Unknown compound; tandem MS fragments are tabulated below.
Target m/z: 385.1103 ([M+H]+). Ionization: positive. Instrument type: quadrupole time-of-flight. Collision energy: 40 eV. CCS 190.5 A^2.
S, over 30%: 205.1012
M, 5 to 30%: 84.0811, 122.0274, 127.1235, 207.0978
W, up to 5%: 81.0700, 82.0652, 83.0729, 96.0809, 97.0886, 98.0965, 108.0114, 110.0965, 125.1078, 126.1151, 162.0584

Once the [M+H]+ adduct is accounted for, M = 385.1103 - 1.0073 = 384.1030 Da.
Mass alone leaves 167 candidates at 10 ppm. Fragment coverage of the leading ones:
C17H16F4N4S -0.4 ppm, 100%
C19H14F2N4O3 -1.0 ppm, 100%
C13H24N2O7S2 +1.4 ppm, 100%
C16H21ClN4O3S +1.9 ppm, 100%
C16H21ClN4O3S and C17H16F4N4S tie on the fragments. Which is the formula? C16H21ClN4O3S (+1.9 ppm, RDBE 8).
Product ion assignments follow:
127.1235 C7H15N2+, loss of C9H7ClN2O3S
126.1151 C7H14N2+, loss of C9H8ClN2O3S
125.1078 C7H13N2+, loss of C9H9ClN2O3S
122.0274 C3H8NO2S+, loss of C13H14ClN3O
110.0965 C7H12N+, loss of C9H10ClN3O3S
98.0965 C6H12N+, loss of C10H10ClN3O3S
84.0811 C5H10N+, loss of C11H12ClN3O3S; tetrahydropyridinium (piperidine type)
Likely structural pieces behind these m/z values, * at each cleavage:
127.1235 *CN1CCCCC1CN*
126.1151 *CN1CCCCC1CN*
125.1078 *CN1CCCCC1CN*
122.0274 *C(*)CNS(C)(=O)=O
All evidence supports C16H21ClN4O3S with the connectivity CS(=O)(=O)NCC1CCCCN1Cc1nc(-c2cccc(Cl)c2)no1.
